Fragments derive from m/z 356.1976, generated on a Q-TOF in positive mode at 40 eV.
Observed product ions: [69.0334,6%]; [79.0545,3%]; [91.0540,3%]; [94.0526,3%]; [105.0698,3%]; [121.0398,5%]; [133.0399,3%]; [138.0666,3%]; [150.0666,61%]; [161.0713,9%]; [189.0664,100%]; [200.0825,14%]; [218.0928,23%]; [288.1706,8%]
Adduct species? [M+H]+. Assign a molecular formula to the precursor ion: C20H26N3O3+. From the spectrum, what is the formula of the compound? C20H25N3O3. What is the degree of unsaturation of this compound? 10. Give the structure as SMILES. O=C(Nc1cc(C(=O)N2CC3(CCOCC3)C2C2CC2)ccn1)C1CC1.
